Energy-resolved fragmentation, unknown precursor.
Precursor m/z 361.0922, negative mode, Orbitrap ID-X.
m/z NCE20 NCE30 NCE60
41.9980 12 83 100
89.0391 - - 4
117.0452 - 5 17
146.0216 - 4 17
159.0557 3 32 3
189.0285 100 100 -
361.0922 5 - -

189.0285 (C7H4F3N2O-) is most intense at low collision energy but is overtaken by 41.9980 (CNO-) at high collision energy.
Which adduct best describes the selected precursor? [M-H]-. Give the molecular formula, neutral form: C17H13F3N4O2. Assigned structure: O=C(NCCc1nnc(-c2ccccc2)o1)c1ccnc(C(F)(F)F)c1.
